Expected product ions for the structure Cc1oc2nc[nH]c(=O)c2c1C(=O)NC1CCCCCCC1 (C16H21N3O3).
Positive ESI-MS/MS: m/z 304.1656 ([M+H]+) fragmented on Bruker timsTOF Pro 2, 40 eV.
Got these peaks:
122.0239|5 150.0191|11 176.0464|4 177.0297|100
195.0400|4
